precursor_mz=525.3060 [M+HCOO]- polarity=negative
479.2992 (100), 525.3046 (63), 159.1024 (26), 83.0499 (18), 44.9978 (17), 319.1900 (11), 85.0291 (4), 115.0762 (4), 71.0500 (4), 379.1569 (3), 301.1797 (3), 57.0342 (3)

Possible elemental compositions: C16H37F5N10O (+1.2 ppm), C27H44O7 (-1.9 ppm), C24H44N6S2 (+1.9 ppm), C22H41N8O2P (-2.5 ppm), C19H42FN8O3P (-4.9 ppm); 41 CHNOPSFCl formulas within 5 ppm. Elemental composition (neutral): C27H44O7. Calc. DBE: 6. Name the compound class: Steroids and steroid derivatives / Bile acids, alcohols and derivatives. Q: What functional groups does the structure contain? ketone, alcohol, steroid-type tetracycle. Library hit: 20-HYDROXYECDYSONE. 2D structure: CC(C)(O)CCC(O)C(C)(O)C1CCC2(O)C3=CC(=O)C4CC(O)C(O)CC4(C)C3CCC12C. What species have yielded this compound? Rhaponticum carthamoides, Ajuga reptans, Rhaponticum integrifolium and 96 more. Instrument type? Orbitrap ID-X, MSn scans merged into one pseudo-MS2. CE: merged NCE 20/30/40/60.
